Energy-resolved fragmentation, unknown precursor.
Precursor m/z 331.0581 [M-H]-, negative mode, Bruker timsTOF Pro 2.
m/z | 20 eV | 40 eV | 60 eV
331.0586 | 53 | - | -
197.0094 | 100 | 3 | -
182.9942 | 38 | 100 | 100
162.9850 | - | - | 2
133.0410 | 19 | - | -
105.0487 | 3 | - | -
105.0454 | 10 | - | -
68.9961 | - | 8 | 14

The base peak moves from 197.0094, C6H5ClF3N2-, at the lowest energy to 182.9942, C5H3ClF3N2-, at the highest.
1. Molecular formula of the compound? C13H12ClF3N4O
2. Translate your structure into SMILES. Cc1c(Cl)c(C(F)(F)F)nn1CC(=O)NCc1cccnc1
